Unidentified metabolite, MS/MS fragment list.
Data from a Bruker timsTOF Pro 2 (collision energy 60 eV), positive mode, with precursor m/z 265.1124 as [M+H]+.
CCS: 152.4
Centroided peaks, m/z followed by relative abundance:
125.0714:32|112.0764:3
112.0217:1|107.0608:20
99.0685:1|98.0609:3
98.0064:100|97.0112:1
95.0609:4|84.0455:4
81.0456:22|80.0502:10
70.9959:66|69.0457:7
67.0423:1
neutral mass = 264.1045
precursor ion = C12H17N4OS+
fragments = 125.0714 C6H9N2O+, 107.0608 C6H7N2+, 98.0064 C4H4NS+, 95.0609 C5H7N2+, 84.0455 C4H6NO+, 81.0456 C4H5N2+, 80.0502 C5H6N+, 69.0457 C3H5N2+
formula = C12H16N4OS
rdbe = 7
groups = tertiary amine; morpholine; pyrazole; thiazole
name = 2-[(1H-pyrazol-1-yl)methyl]-4-[(1,3-thiazol-4-yl)methyl]morpholine
smiles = c1cnn(CC2CN(Cc3cscn3)CCO2)c1
